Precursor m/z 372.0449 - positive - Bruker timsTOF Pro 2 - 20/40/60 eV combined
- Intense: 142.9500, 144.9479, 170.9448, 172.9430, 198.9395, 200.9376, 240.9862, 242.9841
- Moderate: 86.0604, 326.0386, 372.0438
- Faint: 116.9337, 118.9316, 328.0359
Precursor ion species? [M+H]+. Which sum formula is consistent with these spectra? C15H18BrNO5. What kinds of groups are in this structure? carboxylic acid, amide, benzene ring, morpholine, aryl bromide. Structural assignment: CC(C)Oc1cc(Br)cc(C(=O)N2CCOCC2C(=O)O)c1.
